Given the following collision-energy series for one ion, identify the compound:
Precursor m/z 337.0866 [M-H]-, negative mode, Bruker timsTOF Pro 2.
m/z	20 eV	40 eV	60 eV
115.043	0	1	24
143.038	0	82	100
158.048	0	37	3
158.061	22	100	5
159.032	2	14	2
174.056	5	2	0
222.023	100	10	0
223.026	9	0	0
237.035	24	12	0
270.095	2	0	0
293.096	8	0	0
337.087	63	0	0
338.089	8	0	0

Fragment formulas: 237.035 C10H9N2O3S-, 222.023 C10H8NO3S-, 158.061 C10H8NO-, 115.043 C8H5N-. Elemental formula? C15H18N2O5S. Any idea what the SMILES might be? CCCC(NS(=O)(=O)c1ccc(OC)c2cccnc12)C(=O)O.
